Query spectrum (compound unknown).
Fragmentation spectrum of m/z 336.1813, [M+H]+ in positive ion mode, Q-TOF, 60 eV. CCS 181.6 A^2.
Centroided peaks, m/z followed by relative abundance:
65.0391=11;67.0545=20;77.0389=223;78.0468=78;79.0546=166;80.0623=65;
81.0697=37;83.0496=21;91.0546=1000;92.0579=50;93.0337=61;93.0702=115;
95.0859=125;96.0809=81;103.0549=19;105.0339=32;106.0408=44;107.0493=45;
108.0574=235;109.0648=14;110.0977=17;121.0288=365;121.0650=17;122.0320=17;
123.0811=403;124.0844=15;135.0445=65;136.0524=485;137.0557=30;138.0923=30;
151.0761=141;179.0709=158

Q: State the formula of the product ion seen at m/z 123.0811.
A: C8H11O+
Q: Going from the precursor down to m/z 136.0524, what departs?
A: C10H18NO3
Q: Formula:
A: C18H25NO5
Q: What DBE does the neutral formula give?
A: 7
Q: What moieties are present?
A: carboxylic acid, amide, methoxy, benzene ring, piperidine
Q: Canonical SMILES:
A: COc1cc(C(=O)N2CCCC(CCC(=O)O)C2)cc(OC)c1C
Q: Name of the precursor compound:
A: 3-[1-(3,5-dimethoxy-4-methylbenzoyl)piperidin-3-yl]propanoic acid
